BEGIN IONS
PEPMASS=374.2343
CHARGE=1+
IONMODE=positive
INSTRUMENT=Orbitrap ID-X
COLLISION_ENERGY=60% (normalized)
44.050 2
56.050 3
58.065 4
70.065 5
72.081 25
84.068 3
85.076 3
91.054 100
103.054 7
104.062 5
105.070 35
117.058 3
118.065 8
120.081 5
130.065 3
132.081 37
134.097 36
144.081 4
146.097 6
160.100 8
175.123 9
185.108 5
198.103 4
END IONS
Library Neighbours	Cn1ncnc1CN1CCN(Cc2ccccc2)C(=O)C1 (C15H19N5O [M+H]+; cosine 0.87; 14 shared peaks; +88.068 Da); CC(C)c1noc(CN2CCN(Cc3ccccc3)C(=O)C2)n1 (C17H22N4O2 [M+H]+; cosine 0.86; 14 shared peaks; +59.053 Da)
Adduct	[M+H]+
Neutral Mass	373.2266
Formula	C23H27N5
Fragments	175.123 C11H15N2+, 160.100 C10H12N2+, 134.097 C9H12N+, 132.081 C9H10N+, 118.065 C8H8N+, 105.070 C8H9+, 91.054 C7H7+, 72.081 C4H10N+
Class	Organoheterocyclic compounds > Azoles > Pyrazoles
Name	SANT-1
Smiles	Cc1nn(-c2ccccc2)c(C)c1C=NN1CCN(Cc2ccccc2)CC1
